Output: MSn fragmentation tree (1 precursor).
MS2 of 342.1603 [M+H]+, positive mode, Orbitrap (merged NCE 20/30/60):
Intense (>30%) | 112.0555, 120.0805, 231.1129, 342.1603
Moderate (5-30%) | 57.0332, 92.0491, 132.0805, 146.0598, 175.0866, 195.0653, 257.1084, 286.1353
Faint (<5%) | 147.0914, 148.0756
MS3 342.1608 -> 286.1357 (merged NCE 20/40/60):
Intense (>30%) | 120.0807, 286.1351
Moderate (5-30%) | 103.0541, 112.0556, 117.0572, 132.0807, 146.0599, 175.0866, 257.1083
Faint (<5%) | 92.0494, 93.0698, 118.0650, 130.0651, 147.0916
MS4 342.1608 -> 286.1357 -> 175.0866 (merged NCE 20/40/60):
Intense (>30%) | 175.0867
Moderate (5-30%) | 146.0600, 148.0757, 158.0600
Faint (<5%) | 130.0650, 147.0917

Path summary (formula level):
C19H21FN3O2+ -(C3H4O)-> C16H17FN3O+ -(C6H6FN)-> C10H11N2O+
formula: C19H20FN3O2
smiles: CCC(=O)N1CCc2ccc(NC(=O)Nc3ccccc3F)cc2C1
